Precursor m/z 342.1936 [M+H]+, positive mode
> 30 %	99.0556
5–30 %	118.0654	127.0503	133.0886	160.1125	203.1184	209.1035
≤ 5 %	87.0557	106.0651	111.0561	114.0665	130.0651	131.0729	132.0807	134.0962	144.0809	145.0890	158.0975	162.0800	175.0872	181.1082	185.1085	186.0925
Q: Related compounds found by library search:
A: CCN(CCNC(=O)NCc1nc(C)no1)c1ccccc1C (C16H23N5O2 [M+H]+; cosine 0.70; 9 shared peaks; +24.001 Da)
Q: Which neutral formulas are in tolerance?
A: C18H23N5O2 (+3.4 ppm), C13H21F2N9 (-7.3 ppm), C12H28ClN5O4 (+9.8 ppm), C12H28FN5O3S (-9.9 ppm); 31 CHNOPSFCl formulas within 10 ppm
Q: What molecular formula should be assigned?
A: C18H23N5O2
Q: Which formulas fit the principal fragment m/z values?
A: 209.1035 C9H13N4O2+, 203.1184 C12H15N2O+, 160.1125 C11H14N+, 145.0890 C10H11N+, 134.0962 C9H12N+, 133.0886 C9H11N+, 118.0654 C8H8N+, 99.0556 C4H7N2O+
Q: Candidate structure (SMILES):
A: CC1Cc2ccccc2N1CCNC(=O)NCc1nc(C2CC2)no1
Q: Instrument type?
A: Bruker timsTOF Pro 2
Q: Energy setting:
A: 40 eV
Q: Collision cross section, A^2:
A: 183.6
